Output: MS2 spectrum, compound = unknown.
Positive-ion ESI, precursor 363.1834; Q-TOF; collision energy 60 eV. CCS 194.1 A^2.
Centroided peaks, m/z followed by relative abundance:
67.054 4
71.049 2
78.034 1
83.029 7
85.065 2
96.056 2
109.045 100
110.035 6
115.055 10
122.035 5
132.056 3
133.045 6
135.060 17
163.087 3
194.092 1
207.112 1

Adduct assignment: [M+H]+. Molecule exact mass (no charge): 362.1754. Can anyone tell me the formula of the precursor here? C18H24FN4O3+. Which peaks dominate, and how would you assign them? 135.060 C9H8F+; 133.045 C9H6F+; 122.035 C5H4N3O+; 115.055 C9H7+; 110.035 C4H4N3O+; 109.045 C7H6F+; 67.054 C5H7+. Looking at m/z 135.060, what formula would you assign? C9H8F+. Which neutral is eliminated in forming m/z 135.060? C9H16N4O3. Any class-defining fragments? 109.045 = fluorobenzyl. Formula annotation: C18H23FN4O3. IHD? 9. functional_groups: alcohol; urea; benzene ring; pyrazole; aryl fluoride. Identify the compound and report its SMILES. O=C(NCC(O)Cc1cccc(F)c1)Nc1cnn(CC2CCCO2)c1.
